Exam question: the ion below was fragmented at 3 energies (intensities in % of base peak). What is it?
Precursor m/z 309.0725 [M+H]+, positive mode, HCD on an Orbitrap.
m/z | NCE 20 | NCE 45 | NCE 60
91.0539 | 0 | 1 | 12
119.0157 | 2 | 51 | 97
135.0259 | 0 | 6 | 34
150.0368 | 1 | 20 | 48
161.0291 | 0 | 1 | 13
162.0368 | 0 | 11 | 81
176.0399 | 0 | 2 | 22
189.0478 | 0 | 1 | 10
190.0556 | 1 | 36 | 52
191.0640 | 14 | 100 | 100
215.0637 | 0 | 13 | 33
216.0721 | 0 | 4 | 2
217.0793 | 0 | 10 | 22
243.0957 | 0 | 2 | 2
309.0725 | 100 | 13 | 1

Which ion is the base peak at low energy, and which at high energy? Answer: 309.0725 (C14H17N2O2S2+) and 191.0640 (C10H11N2S+), respectively.
1. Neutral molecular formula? C14H16N2O2S2
2. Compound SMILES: CN(c1nc(-c2ccccc2)cs1)C1CCS(=O)(=O)C1
